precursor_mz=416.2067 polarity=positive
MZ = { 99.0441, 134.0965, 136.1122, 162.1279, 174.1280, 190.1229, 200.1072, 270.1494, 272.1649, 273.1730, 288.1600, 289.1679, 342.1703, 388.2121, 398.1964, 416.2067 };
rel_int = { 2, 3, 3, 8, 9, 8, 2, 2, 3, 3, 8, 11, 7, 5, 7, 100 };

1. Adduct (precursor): [M+H]+
2. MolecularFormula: C23H29NO6
3. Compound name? Protostemotinine
4. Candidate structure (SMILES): COC1=C(C)C(=O)OC12C(=O)C(C)=C1CCCCN3C(C4CC(C)C(=O)O4)CCC132
5. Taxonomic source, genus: Stemona
6. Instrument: Orbitrap ID-X
7. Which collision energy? NCE 20/45/60 merged
